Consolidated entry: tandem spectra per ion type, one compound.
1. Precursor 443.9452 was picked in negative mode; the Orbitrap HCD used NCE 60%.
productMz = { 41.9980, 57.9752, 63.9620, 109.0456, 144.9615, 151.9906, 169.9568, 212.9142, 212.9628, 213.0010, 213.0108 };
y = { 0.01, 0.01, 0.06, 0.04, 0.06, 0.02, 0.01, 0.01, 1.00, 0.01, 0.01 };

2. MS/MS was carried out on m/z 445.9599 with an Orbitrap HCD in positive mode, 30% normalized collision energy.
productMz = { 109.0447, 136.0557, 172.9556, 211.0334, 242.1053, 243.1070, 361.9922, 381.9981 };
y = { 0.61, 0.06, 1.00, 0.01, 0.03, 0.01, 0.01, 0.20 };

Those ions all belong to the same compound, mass 444.9525 from 443.9452 as [M-H]-; 444.9526 from 445.9599 as [M+H]+.
Question: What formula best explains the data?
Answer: C16H10Cl2FN3O3S2
Question: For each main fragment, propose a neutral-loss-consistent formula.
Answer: from the [M+H]+ precursor, 172.9556 C7H3Cl2O+; 109.0447 C7H6F+
Question: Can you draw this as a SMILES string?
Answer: O=C(Nc1nnc(S(=O)(=O)Cc2ccccc2F)s1)c1ccc(Cl)cc1Cl
